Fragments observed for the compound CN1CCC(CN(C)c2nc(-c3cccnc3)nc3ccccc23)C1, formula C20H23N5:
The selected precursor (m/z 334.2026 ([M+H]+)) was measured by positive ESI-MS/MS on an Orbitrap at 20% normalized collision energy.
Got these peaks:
| m/z | rel. int. | ion |
|---|---|---|
| 84.081 | 197 | C5H10N+ |
| 96.081 | 210 | C6H10N+ |
| 98.096 | 21 | C6H12N+ |
| 127.123 | 28 | C7H15N2+ |
| 177.103 | 32 |  |
| 208.087 | 999 | C13H10N3+ |
| 289.155 | 80 |  |
| 334.203 | 229 | C20H24N5+ |
